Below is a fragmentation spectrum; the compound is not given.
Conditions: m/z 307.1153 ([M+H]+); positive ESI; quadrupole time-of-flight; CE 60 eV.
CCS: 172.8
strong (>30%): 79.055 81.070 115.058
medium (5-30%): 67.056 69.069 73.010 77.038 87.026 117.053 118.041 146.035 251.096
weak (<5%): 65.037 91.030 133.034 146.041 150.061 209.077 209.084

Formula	C12H22N2O3S2
Smiles	CC1(CNC(=O)NC2CCCS(=O)(=O)C2)CCCS1
Name	1-(1,1-dioxo-1lambda6-thian-3-yl)-3-[(2-methylthiolan-2-yl)methyl]urea
